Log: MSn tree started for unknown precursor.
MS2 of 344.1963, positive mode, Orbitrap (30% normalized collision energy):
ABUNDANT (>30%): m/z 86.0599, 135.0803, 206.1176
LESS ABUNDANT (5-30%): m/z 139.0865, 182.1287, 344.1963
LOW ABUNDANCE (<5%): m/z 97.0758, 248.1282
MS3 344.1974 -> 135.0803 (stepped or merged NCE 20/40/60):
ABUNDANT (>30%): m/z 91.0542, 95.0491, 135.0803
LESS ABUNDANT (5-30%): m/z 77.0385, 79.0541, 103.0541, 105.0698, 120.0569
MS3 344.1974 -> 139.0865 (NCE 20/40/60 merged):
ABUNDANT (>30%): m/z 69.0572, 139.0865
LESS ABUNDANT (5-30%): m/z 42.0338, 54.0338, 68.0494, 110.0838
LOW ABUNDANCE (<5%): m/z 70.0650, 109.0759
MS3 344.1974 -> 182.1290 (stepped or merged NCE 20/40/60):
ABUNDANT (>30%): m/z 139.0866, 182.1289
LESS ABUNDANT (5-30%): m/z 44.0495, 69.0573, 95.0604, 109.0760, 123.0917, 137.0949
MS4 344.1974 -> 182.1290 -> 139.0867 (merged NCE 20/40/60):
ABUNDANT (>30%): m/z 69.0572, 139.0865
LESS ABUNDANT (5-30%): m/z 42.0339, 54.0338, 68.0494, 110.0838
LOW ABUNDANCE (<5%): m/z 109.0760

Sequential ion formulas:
C19H26N3O3+ -(C10H15N3O2)-> C9H11O+
C19H26N3O3+ -(C12H15NO2)-> C7H11N2O+
C19H26N3O3+ -(C10H10O2)-> C9H16N3O+ -(C2H5N)-> C7H11N2O+
Selected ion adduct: [M+H]+. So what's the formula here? C19H25N3O3. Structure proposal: COc1cc(CC(=O)N2CCOCC2c2c(C)n[nH]c2C)ccc1C.
